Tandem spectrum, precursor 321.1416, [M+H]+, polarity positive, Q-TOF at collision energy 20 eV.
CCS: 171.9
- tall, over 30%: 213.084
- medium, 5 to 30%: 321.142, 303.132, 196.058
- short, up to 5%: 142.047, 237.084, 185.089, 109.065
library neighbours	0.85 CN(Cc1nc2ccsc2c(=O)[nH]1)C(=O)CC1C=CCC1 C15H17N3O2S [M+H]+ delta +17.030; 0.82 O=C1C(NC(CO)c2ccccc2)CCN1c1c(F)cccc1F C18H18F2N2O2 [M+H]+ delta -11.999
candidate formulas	C12H24N4O2S2 (+0.8 ppm), C17H18F2N2O2 (+2.2 ppm), C17H21FN2OS (-4.8 ppm); 46 CHNOPSFCl formulas within 10 ppm
formula	C17H18F2N2O2
neutral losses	H2O (water) to 303.132
groups	amide, lactam, benzene ring, aryl fluoride
name	2-(cyclopent-2-en-1-yl)-N-[1-(2,6-difluorophenyl)-2-oxopyrrolidin-3-yl]acetamide
smiles	O=C(CC1C=CCC1)NC1CCN(c2c(F)cccc2F)C1=O
